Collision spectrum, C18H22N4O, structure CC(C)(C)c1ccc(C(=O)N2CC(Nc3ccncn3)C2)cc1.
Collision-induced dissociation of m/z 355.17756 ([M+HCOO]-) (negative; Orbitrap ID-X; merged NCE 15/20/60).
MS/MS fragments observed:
+++ [> 30 %]: 309.17206, 94.04030 | ++ [5–30 %]: 44.99767, 120.05590, 202.12260, 41.99795 | + [≤ 5 %]: 176.10705, 93.04503, 175.11169
